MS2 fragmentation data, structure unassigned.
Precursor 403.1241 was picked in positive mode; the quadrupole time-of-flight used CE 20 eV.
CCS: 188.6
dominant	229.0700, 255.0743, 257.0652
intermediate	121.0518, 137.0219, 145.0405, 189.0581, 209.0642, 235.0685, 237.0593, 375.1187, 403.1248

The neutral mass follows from [M+H]+ as 403.1241 - 1.0073 = 402.1168 Da.
180 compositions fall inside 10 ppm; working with C17H13F3N8O (+0.9 ppm; RDBE 14).
Annotated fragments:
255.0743 C12H10F3N2O+, loss of C5H4N6
235.0685 C12H9F2N2O+, loss of C5H5FN6
145.0405 C8H5N2O+, loss of C9H9F3N6
Cleaved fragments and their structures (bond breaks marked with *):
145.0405 *c1nc(-c2ccccc2)no1
Match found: C17H13F3N8O / FC(F)(F)C1(c2nc(-c3ccccc3)no2)CCN(c2nccn3nnnc23)C1
